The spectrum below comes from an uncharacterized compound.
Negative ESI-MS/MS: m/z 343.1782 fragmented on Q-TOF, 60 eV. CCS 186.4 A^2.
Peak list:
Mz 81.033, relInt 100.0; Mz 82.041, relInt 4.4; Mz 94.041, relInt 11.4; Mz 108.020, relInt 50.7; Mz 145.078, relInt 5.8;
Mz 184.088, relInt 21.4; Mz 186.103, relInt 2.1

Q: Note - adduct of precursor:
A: [M-H]-
Q: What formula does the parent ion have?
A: C18H23N4O3-
Q: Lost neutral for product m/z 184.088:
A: C7H13NO3
Q: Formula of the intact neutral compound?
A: C18H24N4O3
Q: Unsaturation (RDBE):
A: 9
Q: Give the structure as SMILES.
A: Cc1cccc(Cn2[nH]ccc2=NC(=O)CN2CCOCC(O)C2)c1
